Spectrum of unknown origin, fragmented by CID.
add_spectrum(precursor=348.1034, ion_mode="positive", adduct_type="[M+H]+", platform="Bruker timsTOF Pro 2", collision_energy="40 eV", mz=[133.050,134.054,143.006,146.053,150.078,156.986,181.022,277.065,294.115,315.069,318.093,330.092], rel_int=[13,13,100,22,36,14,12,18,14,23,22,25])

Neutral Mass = 347.0949
Formula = C16H15ClFN5O
Rdbe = 11
Groups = aniline nitrogen, benzene ring, pyrazole, pyrimidine, aryl fluoride, aryl chloride
Smiles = Cn1ncc2c(NC3CCOC3c3ccc(Cl)c(F)c3)ncnc21
